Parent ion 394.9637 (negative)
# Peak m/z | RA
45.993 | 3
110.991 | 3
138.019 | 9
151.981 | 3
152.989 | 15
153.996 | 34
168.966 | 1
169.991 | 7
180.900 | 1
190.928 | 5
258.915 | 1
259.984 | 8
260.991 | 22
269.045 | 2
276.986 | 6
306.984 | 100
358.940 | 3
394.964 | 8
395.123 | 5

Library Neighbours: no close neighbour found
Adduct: [M-H]-
Formula: C14H8N2O8S2
Class: Benzene and substituted derivatives / Benzoic acids and derivatives
Smiles: O=C(O)c1cc(SSc2ccc([N+](=O)[O-])c(C(=O)O)c2)ccc1[N+](=O)[O-]
Instrument: Orbitrap ID-X
Collision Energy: NCE 15
